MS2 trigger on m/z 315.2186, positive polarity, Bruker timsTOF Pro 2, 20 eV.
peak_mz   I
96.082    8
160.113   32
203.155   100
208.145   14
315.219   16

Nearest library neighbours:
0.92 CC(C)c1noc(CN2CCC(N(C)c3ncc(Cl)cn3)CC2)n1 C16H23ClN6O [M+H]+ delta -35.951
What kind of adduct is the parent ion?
[M+H]+
Elemental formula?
C18H26N4O
Fragment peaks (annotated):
208.145 C11H18N3O+; 203.155 C13H19N2+; 160.113 C11H14N+
Translate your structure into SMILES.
Cc1cccc(NC2CCN(Cc3nnc(C(C)C)o3)CC2)c1
